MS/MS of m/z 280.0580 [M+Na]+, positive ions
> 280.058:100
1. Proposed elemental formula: C14H11NO4
2. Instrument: Orbitrap ID-X
3. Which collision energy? NCE 20/30/60 merged
